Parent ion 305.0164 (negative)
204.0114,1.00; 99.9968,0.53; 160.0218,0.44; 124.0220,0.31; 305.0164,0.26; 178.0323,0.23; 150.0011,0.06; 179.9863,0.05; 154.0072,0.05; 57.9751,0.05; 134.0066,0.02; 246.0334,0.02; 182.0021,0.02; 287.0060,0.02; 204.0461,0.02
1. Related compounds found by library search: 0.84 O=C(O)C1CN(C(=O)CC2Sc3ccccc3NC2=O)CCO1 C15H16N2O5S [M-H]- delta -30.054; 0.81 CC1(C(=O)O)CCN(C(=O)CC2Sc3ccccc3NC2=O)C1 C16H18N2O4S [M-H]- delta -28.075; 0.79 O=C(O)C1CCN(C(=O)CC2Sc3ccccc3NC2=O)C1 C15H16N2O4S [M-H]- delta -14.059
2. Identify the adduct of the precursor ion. [M-H]-
3. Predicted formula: C12H10N4O2S2
4. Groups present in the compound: amide, lactam, thioether, benzene ring
5. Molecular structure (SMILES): O=C(CC1Sc2ccccc2NC1=O)Nc1nncs1
6. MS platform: Orbitrap ID-X
7. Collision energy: NCE 20
